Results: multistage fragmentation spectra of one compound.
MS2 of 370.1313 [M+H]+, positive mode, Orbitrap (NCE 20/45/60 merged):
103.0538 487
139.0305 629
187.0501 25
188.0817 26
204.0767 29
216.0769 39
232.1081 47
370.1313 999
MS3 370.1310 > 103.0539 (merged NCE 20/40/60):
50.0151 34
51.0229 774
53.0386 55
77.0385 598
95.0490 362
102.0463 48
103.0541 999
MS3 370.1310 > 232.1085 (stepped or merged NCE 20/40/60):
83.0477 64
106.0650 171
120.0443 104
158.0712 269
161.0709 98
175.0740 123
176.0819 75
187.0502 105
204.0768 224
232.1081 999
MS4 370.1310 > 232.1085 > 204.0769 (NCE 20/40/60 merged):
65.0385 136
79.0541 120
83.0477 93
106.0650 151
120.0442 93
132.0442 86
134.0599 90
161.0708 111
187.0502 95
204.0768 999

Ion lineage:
C20H21ClN3O2+ -(C12H14ClN3O2)-> C8H7+
C20H21ClN3O2+ -(C8H7Cl)-> C12H14N3O2+ -(C2H4)-> C10H10N3O2+
{"formula": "C20H20ClN3O2", "smiles": "c1(NCCc2ccc(Cl)cc2)nccn(-c2ccccc2OCC)c1=O"}
